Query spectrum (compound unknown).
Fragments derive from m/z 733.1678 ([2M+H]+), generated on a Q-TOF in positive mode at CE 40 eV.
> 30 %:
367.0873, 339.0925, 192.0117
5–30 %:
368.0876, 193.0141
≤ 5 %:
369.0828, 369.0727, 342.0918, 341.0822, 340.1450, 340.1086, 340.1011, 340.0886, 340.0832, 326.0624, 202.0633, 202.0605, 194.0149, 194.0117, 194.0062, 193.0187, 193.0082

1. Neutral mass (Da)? 366.0787
2. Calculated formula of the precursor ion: C36H29N8O6S2+
3. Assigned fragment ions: 192.0117 C9H6NO2S+
4. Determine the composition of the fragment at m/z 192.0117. C9H6NO2S+
5. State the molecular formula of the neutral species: C18H14N4O3S
6. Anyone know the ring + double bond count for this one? 14
7. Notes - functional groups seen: amide; benzene ring; thiophene
8. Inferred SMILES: Cc1ccc(-c2nnco2)cc1NC(=O)c1nc(-c2cccs2)oc1C
9. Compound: 5-methyl-N-[2-methyl-5-(1,3,4-oxadiazol-2-yl)phenyl]-2-(thiophen-2-yl)-1,3-oxazole-4-carboxamide
